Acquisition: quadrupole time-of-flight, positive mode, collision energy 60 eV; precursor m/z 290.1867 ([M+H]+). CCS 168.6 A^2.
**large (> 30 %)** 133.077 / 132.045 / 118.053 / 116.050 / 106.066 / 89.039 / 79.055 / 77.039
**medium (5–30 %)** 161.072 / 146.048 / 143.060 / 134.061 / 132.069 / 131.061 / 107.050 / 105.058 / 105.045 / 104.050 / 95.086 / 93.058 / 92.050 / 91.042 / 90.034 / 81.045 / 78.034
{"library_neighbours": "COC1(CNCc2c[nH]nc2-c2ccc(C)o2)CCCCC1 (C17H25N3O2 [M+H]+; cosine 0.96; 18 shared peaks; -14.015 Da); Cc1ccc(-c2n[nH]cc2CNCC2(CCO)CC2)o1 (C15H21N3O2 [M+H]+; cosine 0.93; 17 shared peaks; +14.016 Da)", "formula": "C16H23N3O2", "smiles": "Cc1ccc(-c2n[nH]cc2CNCC2(CO)CCCC2)o1"}
